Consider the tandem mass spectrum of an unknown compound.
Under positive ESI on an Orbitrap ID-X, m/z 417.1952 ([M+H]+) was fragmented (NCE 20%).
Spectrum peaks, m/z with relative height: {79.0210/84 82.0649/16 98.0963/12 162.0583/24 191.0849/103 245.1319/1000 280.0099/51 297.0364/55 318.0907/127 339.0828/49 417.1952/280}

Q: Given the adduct [M+H]+, what is the neutral mass? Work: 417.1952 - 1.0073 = 416.1879 Da.
Mass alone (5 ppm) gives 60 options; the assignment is C21H28N4O3S, error -0.7 ppm, RDBE 10.
MS2 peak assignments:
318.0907 C15H16N3O3S+, loss of C6H13N
245.1319 C11H21N2O2S+, loss of C10H8N2O
191.0849 C7H15N2O2S+, loss of C14H14N2O
Fragments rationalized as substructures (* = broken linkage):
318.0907 *S(=O)(=O)N1CCC(COc2ccc(-c3ccccc3)nn2)C1
245.1319 *CC1CCN(S(=O)(=O)N2CCCCCC2)C1
Conclusion: 1-[(3-{[(6-phenylpyridazin-3-yl)oxy]methyl}pyrrolidin-1-yl)sulfonyl]azepane, C21H28N4O3S, n1nc(OCC2CCN(S(=O)(=O)N3CCCCCC3)C2)ccc1-c1ccccc1.
